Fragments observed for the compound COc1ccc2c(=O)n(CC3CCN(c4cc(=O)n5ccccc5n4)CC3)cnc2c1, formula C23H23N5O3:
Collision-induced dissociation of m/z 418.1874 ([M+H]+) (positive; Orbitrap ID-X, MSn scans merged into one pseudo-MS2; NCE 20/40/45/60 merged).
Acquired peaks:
Dominant: [242.1287 [C14H16N3O+], 98.0963 [C6H12N+], 96.0442]
Intermediate: [78.0337, 418.1868 [C23H24N5O3+], 145.0394 [C8H5N2O+], 51.0229 [C4H3+], 41.0386 [C3H5+]]
Minor: [69.0698 [C5H9+], 70.0650 [C4H8N+], 162.0548, 138.0910, 68.0494 [C4H6N+], 42.0339 [C2H4N+]]
